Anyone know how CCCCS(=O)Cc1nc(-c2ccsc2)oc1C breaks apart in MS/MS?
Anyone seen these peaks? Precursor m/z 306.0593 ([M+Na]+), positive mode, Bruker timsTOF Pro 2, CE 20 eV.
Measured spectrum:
strong (>30%): 201.022 [C9H8NNaOS+] 306.059 [C13H17NNaO2S2+]
medium (5-30%): 128.028 249.996 [C9H9NNaO2S2+]
weak (<5%): 127.019 [C4H8NaOS+] 164.119 203.018 248.990 [C9H8NNaO2S2+]
CCS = 174.3
